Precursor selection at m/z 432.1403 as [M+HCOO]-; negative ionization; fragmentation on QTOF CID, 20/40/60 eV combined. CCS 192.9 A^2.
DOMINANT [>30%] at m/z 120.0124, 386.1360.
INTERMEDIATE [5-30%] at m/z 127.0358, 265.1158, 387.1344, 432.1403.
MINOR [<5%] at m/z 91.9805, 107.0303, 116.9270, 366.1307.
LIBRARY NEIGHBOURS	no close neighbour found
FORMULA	C17H23F2N3O3S
NAME	N-[2-(2,5-difluorophenyl)ethyl]-3-(1,1-dioxo-1lambda6,2-thiazolidin-2-yl)piperidine-1-carboxamide
SMILES	O=C(NCCc1cc(F)ccc1F)N1CCCC(N2CCCS2(=O)=O)C1
